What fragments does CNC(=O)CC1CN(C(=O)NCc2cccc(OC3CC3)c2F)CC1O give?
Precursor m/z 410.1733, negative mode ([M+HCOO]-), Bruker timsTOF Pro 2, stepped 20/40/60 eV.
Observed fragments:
mass/charge  I            Ion
139.0874     0.199        C7H11N2O-
157.0978     0.890        C7H13N2O2-
203.1014     0.025
364.1666     1.000        C18H23FN3O4-
